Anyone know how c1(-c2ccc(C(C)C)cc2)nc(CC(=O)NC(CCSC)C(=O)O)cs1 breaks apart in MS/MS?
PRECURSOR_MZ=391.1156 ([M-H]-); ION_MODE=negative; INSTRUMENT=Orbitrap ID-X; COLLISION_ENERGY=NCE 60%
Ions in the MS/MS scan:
41.998 6 = CNO- | 46.995 100 = CH3S- | 70.995 3 | 100.040 4 | 148.043 8
205.076 2
